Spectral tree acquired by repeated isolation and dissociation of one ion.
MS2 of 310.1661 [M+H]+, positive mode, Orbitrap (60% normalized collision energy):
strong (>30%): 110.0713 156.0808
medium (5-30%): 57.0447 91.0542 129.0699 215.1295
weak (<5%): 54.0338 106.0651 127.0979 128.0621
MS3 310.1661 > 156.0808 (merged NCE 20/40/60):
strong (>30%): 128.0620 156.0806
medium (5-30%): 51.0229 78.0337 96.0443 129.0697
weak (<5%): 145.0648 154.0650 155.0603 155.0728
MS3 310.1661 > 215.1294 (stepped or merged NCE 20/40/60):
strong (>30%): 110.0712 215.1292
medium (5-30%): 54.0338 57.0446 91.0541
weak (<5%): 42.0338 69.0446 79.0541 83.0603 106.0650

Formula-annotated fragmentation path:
C17H20N5O+ -(C6H10N4O)-> C11H10N+
C17H20N5O+ -(C5H5NO)-> C12H15N4+
1. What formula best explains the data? C17H19N5O
2. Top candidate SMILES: c1cccc(C(C(=O)NCCc2ncn(C)n2)n2cccc2)c1
